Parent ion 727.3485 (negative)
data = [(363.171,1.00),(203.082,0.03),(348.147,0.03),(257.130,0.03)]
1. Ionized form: [2M-H]-
2. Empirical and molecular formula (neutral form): C22H24N2O3
3. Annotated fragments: 363.171 C22H23N2O3-, 203.082 C11H11N2O2-
4. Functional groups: amide, lactam, benzene ring
5. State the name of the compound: N-{[2-(cyclopropylmethoxy)phenyl]methyl}-3,3-dimethyl-2-oxo-2,3-dihydro-1H-indole-6-carboxamide
6. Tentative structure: c12ccc(C(=O)NCc3ccccc3OCC3CC3)cc1NC(=O)C2(C)C
7. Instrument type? Bruker timsTOF Pro 2
8. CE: 60 eV
9. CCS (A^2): 267.1
